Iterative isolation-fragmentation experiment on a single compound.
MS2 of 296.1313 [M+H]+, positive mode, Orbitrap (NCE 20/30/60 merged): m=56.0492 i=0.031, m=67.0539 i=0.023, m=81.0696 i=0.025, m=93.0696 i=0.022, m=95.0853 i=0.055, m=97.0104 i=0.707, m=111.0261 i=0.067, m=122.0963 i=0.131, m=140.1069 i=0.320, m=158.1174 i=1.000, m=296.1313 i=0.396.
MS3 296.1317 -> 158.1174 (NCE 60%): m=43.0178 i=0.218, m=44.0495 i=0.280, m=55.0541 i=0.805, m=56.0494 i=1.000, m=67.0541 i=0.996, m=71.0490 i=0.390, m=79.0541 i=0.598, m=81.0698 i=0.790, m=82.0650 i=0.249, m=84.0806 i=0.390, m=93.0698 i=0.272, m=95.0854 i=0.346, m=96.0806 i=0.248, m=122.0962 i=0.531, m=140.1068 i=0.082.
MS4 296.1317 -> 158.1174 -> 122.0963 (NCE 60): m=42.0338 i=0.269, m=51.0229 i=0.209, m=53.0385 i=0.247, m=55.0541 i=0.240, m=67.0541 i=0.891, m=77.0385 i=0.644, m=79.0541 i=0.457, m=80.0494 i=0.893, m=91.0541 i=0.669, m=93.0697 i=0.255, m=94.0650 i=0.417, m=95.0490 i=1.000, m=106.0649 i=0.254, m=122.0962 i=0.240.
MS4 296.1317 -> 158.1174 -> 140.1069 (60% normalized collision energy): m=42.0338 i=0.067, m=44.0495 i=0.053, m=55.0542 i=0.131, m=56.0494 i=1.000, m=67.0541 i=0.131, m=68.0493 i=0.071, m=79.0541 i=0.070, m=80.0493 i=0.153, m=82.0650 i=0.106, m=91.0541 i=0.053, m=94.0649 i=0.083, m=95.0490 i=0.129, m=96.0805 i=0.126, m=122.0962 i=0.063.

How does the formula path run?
C15H22NO3S+ -(C7H6OS)-> C8H16NO2+ -(H4O2)-> C8H12N+
C15H22NO3S+ -(C7H6OS)-> C8H16NO2+ -(H2O)-> C8H14NO+
1. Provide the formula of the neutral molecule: C15H21NO3S
2. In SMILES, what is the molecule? O=C(O)CCC1CCN(C(=O)CCc2cccs2)CC1
